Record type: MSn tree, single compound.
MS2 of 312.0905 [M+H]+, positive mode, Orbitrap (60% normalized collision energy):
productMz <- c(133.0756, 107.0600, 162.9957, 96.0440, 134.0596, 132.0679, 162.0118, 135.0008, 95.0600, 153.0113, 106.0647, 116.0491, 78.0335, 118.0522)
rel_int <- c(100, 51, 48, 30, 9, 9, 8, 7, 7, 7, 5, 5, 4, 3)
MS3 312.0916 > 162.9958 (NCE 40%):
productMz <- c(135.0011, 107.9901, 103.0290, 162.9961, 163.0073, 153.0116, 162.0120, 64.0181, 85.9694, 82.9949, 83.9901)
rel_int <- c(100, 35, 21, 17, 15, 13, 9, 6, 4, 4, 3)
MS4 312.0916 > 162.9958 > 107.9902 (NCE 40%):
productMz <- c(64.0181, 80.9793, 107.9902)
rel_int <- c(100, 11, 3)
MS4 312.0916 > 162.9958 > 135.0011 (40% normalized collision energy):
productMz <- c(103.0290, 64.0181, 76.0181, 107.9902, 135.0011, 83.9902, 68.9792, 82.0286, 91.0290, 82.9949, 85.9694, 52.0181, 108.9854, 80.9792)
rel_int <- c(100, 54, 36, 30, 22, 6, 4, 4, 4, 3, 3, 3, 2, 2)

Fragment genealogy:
C15H14N5OS+ -(C8H11N3)-> C7H3N2OS+ -(C2HNO)-> C5H2NS+
C15H14N5OS+ -(C8H11N3)-> C7H3N2OS+ -(CO)-> C6H3N2S+
Question: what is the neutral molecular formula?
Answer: C15H13N5OS
Question: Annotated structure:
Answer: O=C(NC1CN(c2ccccn2)C1)c1ccc2nsnc2c1
